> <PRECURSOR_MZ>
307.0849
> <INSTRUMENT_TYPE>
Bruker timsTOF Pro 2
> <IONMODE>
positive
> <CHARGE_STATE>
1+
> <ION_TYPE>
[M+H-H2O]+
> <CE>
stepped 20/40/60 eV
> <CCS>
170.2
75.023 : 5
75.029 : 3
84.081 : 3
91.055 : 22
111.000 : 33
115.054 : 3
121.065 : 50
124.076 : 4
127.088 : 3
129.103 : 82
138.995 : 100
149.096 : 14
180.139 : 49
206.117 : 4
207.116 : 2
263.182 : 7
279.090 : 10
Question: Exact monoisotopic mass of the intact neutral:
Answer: 324.0877
Question: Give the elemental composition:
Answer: C15H17ClN2O4
Question: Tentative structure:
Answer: CNC(=O)C1CCC(C(=O)O)N(C(=O)c2ccc(Cl)cc2)C1
